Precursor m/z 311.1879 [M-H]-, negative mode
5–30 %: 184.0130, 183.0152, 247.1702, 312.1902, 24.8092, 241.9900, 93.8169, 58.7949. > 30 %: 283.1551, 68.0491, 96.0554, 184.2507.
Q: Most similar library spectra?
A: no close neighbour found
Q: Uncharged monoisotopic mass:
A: 312.1950
Q: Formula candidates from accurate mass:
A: C18H24N4O (+0.5 ppm), C17H29ClN2O (-5.3 ppm), C11H21FN10 (+5.5 ppm), C12H26F2N4O3 (-6.8 ppm), C12H29ClN4O3 (+7.6 ppm); 21 CHNOPSFCl formulas within 10 ppm
Q: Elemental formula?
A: C18H24N4O
Q: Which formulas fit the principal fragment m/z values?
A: 283.1551 C16H19N4O-; 96.0554 C4H6N3-; 68.0491 C4H6N-
Q: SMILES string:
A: CCn1nncc1C(=O)NCC1CCC(C)(C)c2ccccc21
Q: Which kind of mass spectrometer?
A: Bruker timsTOF Pro 2
Q: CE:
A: 40 eV
Q: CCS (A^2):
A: 202.9
